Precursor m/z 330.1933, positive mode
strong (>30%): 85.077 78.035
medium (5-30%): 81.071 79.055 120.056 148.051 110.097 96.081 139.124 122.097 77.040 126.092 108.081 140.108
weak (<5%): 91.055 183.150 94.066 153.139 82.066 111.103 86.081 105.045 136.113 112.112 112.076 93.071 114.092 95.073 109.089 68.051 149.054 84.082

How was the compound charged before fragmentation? [M+H]+. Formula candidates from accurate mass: C17H23N5O2 (+2.6 ppm), C11H25F2N5O4 (-4.4 ppm), C13H29ClFN3O3 (-6.5 ppm); 26 CHNOPSFCl formulas within 10 ppm. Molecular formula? C17H23N5O2. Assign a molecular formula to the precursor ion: C17H24N5O2+. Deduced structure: c1ccc(-c2noc(CN3CCNCCC34CCOCC4)n2)nc1. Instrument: Bruker timsTOF Pro 2. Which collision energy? 60 eV. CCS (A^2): 176.2.
